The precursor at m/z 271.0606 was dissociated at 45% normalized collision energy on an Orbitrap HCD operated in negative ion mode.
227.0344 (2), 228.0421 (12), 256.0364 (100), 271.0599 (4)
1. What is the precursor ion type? [M-H]-
2. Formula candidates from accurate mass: C8H15ClF2N4S (+1.7 ppm), C15H12O5 (-2.2 ppm), C10H12F4O4 (+2.6 ppm), C9H21O3PS2 (+3.3 ppm); 17 CHNOPSFCl formulas within 5 ppm
3. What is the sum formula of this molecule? C15H12O5
4. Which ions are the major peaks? 256.0364 C14H8O5-, 228.0421 C13H8O4-
5. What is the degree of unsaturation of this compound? 10
6. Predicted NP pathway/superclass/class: Polyketides; Xanthones
7. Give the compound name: Griseoxanthone C
8. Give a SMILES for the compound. COc1cc(O)c2c(=O)c3c(C)cc(O)cc3oc2c1
